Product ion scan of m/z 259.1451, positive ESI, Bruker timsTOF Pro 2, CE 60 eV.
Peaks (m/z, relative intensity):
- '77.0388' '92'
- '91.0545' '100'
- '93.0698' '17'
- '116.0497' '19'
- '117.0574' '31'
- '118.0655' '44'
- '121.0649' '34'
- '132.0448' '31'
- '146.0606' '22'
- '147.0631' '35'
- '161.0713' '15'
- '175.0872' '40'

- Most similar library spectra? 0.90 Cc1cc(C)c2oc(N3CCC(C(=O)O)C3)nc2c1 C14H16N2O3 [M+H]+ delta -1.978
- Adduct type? [M+H]+
- Formula: C15H18N2O2
- The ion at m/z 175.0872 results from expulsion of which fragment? C5H8O
- Identify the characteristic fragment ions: 77.0388 = phenyl
- What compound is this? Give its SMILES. Cc1cc(C)c2oc(N3CC(O)C4(CC4)C3)nc2c1
